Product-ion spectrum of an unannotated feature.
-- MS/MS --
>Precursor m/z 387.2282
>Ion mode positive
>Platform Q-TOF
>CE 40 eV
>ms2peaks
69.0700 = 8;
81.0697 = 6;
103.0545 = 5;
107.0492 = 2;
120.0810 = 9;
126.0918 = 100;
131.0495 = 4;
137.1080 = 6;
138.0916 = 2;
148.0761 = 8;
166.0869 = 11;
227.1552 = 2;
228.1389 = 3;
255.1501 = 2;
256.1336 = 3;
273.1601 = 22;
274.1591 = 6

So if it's [M+H]+, the molecule itself is 387.2282 - 1.0073 = 386.2209 Da.
Filtering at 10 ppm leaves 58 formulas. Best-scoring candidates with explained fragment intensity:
C15H30N8O2S -0.8 ppm, 96%
C22H30N2O4 +0.9 ppm, 97%
C15H27FN8O3 +4.9 ppm, 94%
Equal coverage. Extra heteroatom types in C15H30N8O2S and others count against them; C22H30N2O4 stands (+0.9 ppm, RDBE 9).
With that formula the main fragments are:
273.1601 C16H21N2O2+, loss of C6H10O2
166.0869 C9H12NO2+, loss of C13H19NO2
126.0918 C7H12NO+, loss of C15H19NO3
120.0810 C8H10N+, loss of C14H21NO4
69.0700 C5H9+, loss of C17H22N2O4
Substructure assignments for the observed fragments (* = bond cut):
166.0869 *NCC(C(=O)O)c1ccccc1
120.0810 *NCC(*)c1ccccc1
69.0700 *C1CCCC1
This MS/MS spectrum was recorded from O=C(NCC(C(=O)O)c1ccccc1)C1CCC(NC(=O)C2CCCC2)CC1, which has the formula C22H30N2O4.
